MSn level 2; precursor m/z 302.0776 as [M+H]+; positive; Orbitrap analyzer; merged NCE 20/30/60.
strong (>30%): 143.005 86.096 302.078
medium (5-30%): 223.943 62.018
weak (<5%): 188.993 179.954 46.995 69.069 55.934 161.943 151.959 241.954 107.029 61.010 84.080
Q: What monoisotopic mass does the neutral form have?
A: 301.0703
Q: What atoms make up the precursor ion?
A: C14H18ClFNOS+
Q: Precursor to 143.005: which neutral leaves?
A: C7H13NOS
Q: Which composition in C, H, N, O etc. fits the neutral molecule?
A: C14H17ClFNOS
Q: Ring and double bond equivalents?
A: 6
Q: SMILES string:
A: O=C(CSCc1c(F)cccc1Cl)N1CCCCC1
